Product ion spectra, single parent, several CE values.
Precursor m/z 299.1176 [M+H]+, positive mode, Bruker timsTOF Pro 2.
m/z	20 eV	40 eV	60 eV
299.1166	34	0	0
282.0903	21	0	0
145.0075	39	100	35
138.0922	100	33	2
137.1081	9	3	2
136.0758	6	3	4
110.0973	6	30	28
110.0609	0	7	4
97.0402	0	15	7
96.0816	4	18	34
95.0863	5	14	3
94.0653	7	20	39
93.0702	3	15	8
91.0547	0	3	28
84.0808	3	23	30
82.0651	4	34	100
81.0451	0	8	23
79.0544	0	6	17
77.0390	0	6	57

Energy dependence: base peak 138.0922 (C8H12NO+) at low CE -> 82.0651 (C5H8N+) at high CE.
Fragments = 282.0903 C12H16N3O3S+; 145.0075 C4H5N2O2S+; 138.0922 C8H12NO+; 110.0973 C7H12N+; 97.0402 C4H5N2O+; 96.0816 C6H10N+; 95.0863 C7H11+; 94.0653 C6H8N+
Formula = C12H18N4O3S
Smiles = Cn1cc(S(=O)(=O)NC2CCC(=O)NC23CCC3)cn1
